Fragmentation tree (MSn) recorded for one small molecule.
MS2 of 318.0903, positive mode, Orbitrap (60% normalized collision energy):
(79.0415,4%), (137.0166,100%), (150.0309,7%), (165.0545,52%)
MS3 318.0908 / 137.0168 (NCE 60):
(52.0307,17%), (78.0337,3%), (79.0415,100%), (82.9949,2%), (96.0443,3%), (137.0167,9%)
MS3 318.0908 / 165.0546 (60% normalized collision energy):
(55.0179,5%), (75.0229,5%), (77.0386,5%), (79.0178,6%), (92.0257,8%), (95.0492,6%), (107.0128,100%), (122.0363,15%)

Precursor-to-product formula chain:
C15H16N3O3S+, minus C9H11NO3 gives C6H5N2S+
C15H16N3O3S+, minus C6H7N3S gives C9H9O3+
Question: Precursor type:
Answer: [M+H]+
Question: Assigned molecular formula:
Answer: C15H15N3O3S
Question: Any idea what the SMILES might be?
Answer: c1ccc(NC(=S)NC(=O)c2c(OC)cccc2OC)cn1
